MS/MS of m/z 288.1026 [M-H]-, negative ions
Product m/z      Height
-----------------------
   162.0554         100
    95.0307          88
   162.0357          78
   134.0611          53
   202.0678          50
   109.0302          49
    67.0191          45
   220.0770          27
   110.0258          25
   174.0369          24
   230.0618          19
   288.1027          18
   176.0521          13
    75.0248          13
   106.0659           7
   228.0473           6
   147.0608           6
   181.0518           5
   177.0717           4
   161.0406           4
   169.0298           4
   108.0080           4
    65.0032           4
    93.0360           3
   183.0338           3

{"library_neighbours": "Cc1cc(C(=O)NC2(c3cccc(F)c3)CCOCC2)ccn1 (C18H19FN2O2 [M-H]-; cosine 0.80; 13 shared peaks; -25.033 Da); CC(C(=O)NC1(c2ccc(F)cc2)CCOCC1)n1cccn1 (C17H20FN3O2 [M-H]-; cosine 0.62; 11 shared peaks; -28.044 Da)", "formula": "C16H16FNO3", "fragments": "162.0554 C9H8NO2-; 162.0357 C9H5FNO-; 95.0307 C6H4F-", "name": "N-[4-(3-fluorophenyl)oxan-4-yl]furan-3-carboxamide", "smiles": "c1c(F)cccc1C1(NC(=O)c2ccoc2)CCOCC1", "instrument": "Bruker timsTOF Pro 2", "collision_energy": "40 eV", "ccs": "164.3"}
